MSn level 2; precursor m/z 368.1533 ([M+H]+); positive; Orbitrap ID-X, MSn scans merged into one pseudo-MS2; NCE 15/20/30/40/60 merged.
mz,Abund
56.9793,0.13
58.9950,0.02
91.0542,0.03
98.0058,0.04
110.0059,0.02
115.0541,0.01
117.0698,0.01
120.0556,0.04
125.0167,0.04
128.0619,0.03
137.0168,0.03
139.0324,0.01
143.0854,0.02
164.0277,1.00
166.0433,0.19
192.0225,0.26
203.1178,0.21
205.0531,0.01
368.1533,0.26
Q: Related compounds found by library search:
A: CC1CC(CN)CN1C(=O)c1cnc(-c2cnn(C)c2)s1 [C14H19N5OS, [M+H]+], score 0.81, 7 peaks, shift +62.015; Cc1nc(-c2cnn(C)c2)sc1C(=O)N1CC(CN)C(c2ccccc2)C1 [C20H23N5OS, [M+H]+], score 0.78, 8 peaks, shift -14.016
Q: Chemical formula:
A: C19H21N5OS
Q: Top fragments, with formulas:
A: 203.1178 C12H15N2O+; 192.0225 C8H6N3OS+; 166.0433 C7H8N3S+; 164.0277 C7H6N3S+; 125.0167 C5H5N2S+
Q: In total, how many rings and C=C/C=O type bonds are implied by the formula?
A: 12
Q: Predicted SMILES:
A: c1(-c2ncc(C(=O)N3CC(CN)C(c4ccccc4)C3)s2)cnn(C)c1
